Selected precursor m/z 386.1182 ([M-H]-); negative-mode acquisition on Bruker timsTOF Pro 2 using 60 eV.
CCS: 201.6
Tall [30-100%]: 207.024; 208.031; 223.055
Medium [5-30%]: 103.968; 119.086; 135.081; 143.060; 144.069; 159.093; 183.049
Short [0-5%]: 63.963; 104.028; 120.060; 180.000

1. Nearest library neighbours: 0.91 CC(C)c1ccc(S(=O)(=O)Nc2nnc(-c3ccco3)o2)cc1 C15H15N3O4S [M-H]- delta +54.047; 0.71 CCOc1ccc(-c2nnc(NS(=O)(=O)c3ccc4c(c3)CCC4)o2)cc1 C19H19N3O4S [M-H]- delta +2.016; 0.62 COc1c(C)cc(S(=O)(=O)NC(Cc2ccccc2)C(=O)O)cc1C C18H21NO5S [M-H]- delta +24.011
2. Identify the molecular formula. C19H21N3O4S
3. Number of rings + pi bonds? 11
4. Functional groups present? sulfonamide; benzene ring
5. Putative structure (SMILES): CCOc1ccc(-c2nnc(NS(=O)(=O)c3cccc(C(C)C)c3)o2)cc1
